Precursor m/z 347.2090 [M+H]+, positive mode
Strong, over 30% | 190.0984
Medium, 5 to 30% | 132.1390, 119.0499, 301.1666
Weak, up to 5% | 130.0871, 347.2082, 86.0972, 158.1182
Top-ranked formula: C18H26N4O3. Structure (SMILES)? CCOCC(NC(=O)NCc1noc(-c2ccccc2C)n1)C(C)C. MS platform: Bruker timsTOF Pro 2. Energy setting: 20 eV.
